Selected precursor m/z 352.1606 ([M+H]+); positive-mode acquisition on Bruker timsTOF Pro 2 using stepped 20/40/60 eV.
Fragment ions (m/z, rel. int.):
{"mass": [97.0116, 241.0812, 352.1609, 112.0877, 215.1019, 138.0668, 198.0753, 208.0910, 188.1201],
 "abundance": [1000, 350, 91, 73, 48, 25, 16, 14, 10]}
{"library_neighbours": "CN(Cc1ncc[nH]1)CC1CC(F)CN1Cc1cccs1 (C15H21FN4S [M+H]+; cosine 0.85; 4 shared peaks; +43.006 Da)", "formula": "C16H22FN5OS", "rdbe": "8", "smiles": "O=C(NCCn1cccn1)NCC1CC(F)CN1Cc1cccs1"}
